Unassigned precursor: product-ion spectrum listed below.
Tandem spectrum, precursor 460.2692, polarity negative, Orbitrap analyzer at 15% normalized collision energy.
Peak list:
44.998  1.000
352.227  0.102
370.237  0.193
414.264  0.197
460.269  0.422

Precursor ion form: [M+HCOO]-
Determine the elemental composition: C25H37NO4
Compound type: Lipids and lipid-like molecules > Fatty Acyls > Eicosanoids
Connectivity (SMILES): CCNC(=O)CCCC=CCC1C(O)CC(O)C1C=CC(O)CCc1ccccc1
Compound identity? Bimatoprost
